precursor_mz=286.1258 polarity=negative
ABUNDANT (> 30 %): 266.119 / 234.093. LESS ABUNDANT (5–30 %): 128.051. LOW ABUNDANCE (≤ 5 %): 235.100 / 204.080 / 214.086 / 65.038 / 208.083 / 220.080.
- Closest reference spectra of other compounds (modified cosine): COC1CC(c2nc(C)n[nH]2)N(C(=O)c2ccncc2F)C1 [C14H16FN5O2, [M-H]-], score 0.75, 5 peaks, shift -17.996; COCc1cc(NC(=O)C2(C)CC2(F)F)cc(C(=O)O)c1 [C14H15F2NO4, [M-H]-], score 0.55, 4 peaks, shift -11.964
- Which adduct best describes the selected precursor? [M-H]-
- Which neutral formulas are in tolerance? C14H19F2NO3 (-0.8 ppm), C17H21NOS (-4.6 ppm), C11H20F3NO4 (-4.8 ppm), C9H22FN3O4S (+5.5 ppm); 22 CHNOPSFCl formulas within 10 ppm
- MolecularFormula: C14H19F2NO3
- Which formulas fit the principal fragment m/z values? 266.119 C14H17FNO3-; 234.093 C13H13FNO2-
- Structure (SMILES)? COCC(NC(=O)C1CCC(F)(F)C1)c1ccc(C)o1
- MS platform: Bruker timsTOF Pro 2
- Energy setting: 20 eV
- CCS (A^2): 168.6
